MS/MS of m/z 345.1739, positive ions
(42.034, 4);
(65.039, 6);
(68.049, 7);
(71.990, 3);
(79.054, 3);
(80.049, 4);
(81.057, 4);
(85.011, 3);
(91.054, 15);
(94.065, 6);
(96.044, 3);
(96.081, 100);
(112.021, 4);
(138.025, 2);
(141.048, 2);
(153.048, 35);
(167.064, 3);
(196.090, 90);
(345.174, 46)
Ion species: [M+H]+
Anyone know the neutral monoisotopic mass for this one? 344.1671
Anyone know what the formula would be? C18H24N4OS
Can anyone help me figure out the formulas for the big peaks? 196.090 C9H14N3S+; 153.048 C7H9N2S+; 96.081 C6H10N+; 91.054 C7H7+; 68.049 C4H6N+
double_bond_equivalents: 9
SMILES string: Cc1nnc(C2CCN(CC(=O)Nc3ccc(C)c(C)c3)CC2)s1
MS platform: Orbitrap ID-X, MSn scans merged into one pseudo-MS2
CE: merged NCE 20/30/40/60
